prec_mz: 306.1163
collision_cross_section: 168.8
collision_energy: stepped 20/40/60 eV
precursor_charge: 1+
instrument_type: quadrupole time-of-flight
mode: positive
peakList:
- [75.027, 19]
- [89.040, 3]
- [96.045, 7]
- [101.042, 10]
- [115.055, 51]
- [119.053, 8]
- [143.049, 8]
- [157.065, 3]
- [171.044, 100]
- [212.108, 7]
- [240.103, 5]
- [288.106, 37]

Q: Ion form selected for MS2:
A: [M+H]+
Q: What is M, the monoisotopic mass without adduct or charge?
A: 305.1086
Q: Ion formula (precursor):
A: C16H20NO3S+
Q: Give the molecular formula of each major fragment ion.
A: 288.106 C16H18NO2S+, 171.044 C11H7O2+, 143.049 C10H7O+, 119.053 C5H11OS+, 115.055 C9H7+, 101.042 C5H9S+, 96.045 C5H6NO+, 75.027 C3H7S+
Q: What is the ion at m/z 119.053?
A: C5H11OS+
Q: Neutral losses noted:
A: H2O (water) to 288.106
Q: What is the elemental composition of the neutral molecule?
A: C16H19NO3S
Q: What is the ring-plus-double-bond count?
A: 8
Q: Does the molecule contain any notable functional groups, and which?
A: amide, alcohol, thioether, benzene ring, furan
Q: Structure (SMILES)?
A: c1ccccc1-c1ccoc1C(=O)NC(C)C(CO)SC
